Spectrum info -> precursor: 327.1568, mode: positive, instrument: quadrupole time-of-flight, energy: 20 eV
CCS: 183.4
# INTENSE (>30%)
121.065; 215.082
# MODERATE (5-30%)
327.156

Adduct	[M+H]+
Formula	C16H18N6O2
Diagnostic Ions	121.065 = methoxybenzyl
Smiles	COc1ccc(Cn2cc(C(=O)N(C)Cc3nnc[nH]3)cn2)cc1
Name	1-[(4-methoxyphenyl)methyl]-N-methyl-N-[(4H-1,2,4-triazol-3-yl)methyl]-1H-pyrazole-4-carboxamide
